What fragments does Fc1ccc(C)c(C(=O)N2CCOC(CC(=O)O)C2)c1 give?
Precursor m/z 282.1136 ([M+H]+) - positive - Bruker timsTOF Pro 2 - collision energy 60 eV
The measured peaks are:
strong (>30%): 83.0303 109.0455 [C7H6F+]
medium (5-30%): 137.0402 [C8H6FO+]
weak (<5%): 89.0396
Collision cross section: 160.1
